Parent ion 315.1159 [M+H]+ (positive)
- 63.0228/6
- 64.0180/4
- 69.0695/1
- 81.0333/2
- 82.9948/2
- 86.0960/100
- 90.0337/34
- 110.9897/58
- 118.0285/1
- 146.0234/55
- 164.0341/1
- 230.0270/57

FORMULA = C17H18N2O2S
FRAGMENTS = 230.0270 C12H8NO2S+, 146.0234 C8H4NO2+, 110.9897 C5H3OS+, 90.0337 C6H4N+, 86.0960 C5H12N+
NAME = N-[2-(1-piperidinylcarbonyl)phenyl]-2-thiophenecarboxamide
SMILES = O=C(Nc1ccccc1C(=O)N1CCCCC1)c1cccs1
INSTRUMENT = Orbitrap ID-X, MSn scans merged into one pseudo-MS2
COLLISION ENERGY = NCE 15/20/40/60 merged
